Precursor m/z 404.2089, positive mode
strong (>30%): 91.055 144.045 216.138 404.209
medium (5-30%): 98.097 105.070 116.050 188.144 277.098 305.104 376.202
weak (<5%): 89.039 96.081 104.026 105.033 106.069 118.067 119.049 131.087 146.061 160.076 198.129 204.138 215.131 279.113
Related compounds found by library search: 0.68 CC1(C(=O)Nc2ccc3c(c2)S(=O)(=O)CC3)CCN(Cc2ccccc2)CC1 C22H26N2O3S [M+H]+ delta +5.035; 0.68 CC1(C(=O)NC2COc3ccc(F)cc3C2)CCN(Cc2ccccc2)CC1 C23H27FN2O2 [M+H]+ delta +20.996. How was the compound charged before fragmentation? [M+H]+. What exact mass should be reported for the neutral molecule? 403.2008. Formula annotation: C23H25N5O2. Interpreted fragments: 305.104 C17H13N4O2+, 216.138 C14H18NO+, 188.144 C13H18N+, 144.045 C9H6NO+, 91.055 C7H7+. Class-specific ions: 91.055 = benzyl/tropylium. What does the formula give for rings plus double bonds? 14. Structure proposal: O=C(NCc1ccc(C(=O)N2CCCCCC2)cc1)c1ccc(-n2ccnn2)cc1. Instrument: Bruker timsTOF Pro 2. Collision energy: 20/40/60 eV combined. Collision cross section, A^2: 195.6.
